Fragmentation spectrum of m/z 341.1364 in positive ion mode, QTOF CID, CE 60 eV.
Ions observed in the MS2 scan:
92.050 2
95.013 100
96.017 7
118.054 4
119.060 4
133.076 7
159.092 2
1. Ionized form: [M+H]+
2. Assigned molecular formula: C16H16N6O3
3. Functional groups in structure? amide, benzene ring, furan
4. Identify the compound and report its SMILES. CC(NC(=O)c1ccco1)C(=O)Nc1cccc(-c2nnnn2C)c1
